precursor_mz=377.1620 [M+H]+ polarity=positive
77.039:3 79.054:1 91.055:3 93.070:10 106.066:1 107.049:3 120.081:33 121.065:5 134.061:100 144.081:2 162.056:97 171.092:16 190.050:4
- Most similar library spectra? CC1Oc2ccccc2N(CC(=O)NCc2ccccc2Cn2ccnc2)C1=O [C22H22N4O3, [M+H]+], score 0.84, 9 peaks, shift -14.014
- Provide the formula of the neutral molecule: C21H20N4O3
- Product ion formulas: 171.092 C11H11N2+, 162.056 C9H8NO2+, 134.061 C8H8NO+, 120.081 C8H10N+, 93.070 C7H9+
- Indicative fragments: 91.055 = benzyl/tropylium, 77.039 = phenyl
- Anyone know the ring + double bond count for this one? 14
- Which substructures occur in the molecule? amide; lactam; benzene ring; pyrazole
- Compound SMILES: C1Oc2ccccc2N(CC(=O)NCc2ccccc2Cn2cccn2)C1=O
- MS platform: Bruker timsTOF Pro 2
- Energy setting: 40 eV
- Collision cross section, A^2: 183.2
